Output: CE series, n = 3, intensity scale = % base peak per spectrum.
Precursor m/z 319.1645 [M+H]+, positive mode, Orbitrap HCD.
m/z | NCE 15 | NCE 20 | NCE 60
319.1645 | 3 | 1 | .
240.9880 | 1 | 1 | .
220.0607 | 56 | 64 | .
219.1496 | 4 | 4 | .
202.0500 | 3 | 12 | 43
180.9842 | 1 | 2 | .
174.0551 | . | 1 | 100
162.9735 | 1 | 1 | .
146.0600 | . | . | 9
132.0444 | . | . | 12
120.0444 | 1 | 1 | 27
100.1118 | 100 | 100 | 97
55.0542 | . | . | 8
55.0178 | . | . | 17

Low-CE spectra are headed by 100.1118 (C6H14N+); high-CE spectra are headed by 174.0551 (C10H8NO2+).
Fragments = 220.0607 C11H10NO4+, 202.0500 C11H8NO3+, 174.0551 C10H8NO2+, 132.0444 C8H6NO+, 120.0444 C7H6NO+, 100.1118 C6H14N+, 55.0178 C3H3O+
Formula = C17H22N2O4
Name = 4-[2-(1-azepanylcarbonyl)anilino]-4-oxobutanoic acid
Smiles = O=C(O)CCC(=O)Nc1ccccc1C(=O)N1CCCCCC1
